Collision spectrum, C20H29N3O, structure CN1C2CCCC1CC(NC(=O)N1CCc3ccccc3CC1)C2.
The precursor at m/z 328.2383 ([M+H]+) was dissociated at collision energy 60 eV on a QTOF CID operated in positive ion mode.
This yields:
strong (>30%): 181.1344
medium (5-30%): 77.0395 79.0553 81.0708 91.0553 96.0817 131.0862 138.1285
CCS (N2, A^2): 184.3
